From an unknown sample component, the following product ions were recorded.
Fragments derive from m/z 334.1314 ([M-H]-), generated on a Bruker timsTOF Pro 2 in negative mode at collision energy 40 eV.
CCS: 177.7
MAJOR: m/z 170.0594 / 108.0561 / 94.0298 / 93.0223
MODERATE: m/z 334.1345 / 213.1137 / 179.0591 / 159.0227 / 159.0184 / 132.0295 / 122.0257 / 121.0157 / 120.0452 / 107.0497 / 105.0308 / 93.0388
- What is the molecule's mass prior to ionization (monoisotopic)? 335.1382
- The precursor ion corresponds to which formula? C18H16N5O2-
- Main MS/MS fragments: 122.0257 C6H4NO2-; 121.0157 C4HN4O-; 120.0452 C7H6NO-; 108.0561 C5H6N3-; 94.0298 C5H4NO-; 93.0223 C3HN4-
- Assign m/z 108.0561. C5H6N3-
- Product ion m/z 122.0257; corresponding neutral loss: C12H12N4
- Provide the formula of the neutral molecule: C18H17N5O2
- DBE: 13
- Does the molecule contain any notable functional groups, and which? amide; benzene ring; pyridine
- Report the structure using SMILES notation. O=C(NCc1nnc2n1CCC2)c1cccnc1Oc1ccccc1
